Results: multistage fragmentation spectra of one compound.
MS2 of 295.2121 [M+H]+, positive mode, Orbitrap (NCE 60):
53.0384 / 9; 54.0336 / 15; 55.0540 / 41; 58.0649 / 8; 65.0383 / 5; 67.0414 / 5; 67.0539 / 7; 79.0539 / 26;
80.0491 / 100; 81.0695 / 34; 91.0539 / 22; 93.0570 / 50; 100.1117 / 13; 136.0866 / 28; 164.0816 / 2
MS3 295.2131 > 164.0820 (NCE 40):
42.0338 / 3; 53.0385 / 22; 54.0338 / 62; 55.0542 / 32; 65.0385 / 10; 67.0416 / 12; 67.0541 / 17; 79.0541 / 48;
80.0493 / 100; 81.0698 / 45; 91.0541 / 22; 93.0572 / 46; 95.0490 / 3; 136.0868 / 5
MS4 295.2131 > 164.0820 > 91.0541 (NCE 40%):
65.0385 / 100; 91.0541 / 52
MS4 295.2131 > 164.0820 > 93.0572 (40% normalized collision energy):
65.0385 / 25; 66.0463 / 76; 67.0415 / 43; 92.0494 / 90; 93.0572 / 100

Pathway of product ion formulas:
C15H27N4O2+ -(C7H17NO)-> C8H10N3O+ -(C2H3N2O)-> C6H7N+
Anyone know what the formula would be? C15H26N4O2
Any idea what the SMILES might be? CCC(CC)(CNC(=O)C1(Cc2cn[nH]n2)CCC1)OC
What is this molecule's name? N-(2-ethyl-2-methoxybutyl)-1-[(1H-1,2,3-triazol-5-yl)methyl]cyclobutane-1-carboxamide
